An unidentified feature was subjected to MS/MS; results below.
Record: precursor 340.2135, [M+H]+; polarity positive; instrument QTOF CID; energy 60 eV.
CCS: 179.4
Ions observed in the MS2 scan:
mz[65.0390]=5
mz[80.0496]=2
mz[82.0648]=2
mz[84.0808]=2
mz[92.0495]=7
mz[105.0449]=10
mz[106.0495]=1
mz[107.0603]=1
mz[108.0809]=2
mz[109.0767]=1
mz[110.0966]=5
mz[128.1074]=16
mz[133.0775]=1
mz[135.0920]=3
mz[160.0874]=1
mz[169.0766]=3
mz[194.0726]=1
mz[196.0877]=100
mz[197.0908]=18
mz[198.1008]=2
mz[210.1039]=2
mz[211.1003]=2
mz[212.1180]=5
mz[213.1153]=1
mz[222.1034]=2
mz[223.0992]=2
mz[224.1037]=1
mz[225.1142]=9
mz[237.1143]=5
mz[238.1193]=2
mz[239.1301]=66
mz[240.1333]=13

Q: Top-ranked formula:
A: C19H25N5O
Q: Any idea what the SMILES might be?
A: c12nc(-c3cccnc3)nc(NCCN3CCC(O)CC3)c1CCC2
